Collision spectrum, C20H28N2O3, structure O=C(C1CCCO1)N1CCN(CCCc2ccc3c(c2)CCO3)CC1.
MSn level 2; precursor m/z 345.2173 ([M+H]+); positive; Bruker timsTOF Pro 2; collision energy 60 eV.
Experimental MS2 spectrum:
# major [30-100%]
133.065 [C9H9O+]
# moderate [5-30%]
71.050 [C4H7O+] 105.070 [C8H9+] 161.097 [C11H13O+]
# minor [0-5%]
70.066 [C4H8N+] 77.039 [C6H5+] 79.054 [C6H7+] 87.092 [C4H11N2+] 91.055 [C7H7+] 98.060 [C5H8NO+] 99.092 [C5H11N2+] 103.055 [C8H7+] 247.181 [C15H23N2O+]
